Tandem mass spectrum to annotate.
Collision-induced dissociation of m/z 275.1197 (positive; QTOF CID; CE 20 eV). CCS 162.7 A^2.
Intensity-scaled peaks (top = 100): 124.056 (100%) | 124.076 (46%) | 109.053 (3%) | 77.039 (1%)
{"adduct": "[M+H]+", "formula": "C15H15FN2O2", "smiles": "COc1ccccc1NC(=O)CNc1ccccc1F", "name": "2-[(2-fluorophenyl)amino]-N-(2-methoxyphenyl)acetamide"}
